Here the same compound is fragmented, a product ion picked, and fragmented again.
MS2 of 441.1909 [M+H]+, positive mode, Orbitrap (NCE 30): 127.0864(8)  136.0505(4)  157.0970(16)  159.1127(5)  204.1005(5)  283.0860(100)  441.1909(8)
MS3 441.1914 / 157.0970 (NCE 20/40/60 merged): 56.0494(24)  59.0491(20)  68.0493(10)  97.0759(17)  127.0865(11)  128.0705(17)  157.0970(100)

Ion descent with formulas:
C18H29N6O5S+, minus C11H16N4O3S gives C7H13N2O2+
{"formula": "C18H28N6O5S", "smiles": "COCCN1CCN(C(=O)Nc2ccc(N3CCN(S(C)(=O)=O)CC3)nc2)CC1=O"}
